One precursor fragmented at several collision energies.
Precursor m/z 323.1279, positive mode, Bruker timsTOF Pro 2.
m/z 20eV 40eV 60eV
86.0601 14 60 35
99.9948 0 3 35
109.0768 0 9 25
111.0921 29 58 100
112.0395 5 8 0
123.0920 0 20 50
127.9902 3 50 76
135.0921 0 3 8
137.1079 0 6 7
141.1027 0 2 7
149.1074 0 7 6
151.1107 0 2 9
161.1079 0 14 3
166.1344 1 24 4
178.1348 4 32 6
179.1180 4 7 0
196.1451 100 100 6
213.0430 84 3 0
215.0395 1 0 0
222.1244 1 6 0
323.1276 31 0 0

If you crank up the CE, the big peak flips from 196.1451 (C10H18N3O+) to 111.0921 (C6H11N2+).
- Adduct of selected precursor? [M+H]+
- Formula: C15H19ClN4O2
- Compound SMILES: Cc1nn(C)c(C)c1C1OCCC1NC(=O)c1cc(Cl)c[nH]1
